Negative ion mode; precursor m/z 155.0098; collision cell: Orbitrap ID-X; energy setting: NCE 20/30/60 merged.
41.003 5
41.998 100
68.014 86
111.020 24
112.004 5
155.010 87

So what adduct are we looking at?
[M-H]-
Possible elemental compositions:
C5H4N2O4 (-0.2 ppm), C3H6F2N2OS (+1.2 ppm), C5H10ClFS (-3.2 ppm)
Deduce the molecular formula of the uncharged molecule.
C5H4N2O4
Main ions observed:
111.020 C4H3N2O2-; 41.998 CNO-
Do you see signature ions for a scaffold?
41.998 = cyanate
Which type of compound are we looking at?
Diazines / Pyrimidines and pyrimidine derivatives
Name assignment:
2,4-Dihydroxypyrimidine-5-carboxylic acid
Q: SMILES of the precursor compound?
O=C(O)c1c[nH]c(=O)[nH]c1=O
What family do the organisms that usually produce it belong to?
Asteraceae
